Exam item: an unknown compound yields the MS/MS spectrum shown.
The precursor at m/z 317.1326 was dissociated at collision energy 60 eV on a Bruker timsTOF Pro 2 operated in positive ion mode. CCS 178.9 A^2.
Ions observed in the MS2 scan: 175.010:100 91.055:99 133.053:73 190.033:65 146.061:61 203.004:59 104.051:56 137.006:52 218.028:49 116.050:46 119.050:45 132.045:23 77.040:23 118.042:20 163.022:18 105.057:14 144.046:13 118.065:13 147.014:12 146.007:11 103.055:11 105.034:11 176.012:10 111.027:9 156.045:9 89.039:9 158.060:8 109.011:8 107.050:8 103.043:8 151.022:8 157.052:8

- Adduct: [M+H]+
- Identify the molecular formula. C17H20N2O2S
- Any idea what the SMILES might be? C1CCCC(NC(=O)c2csc(-c3ccccc3OC)n2)C1
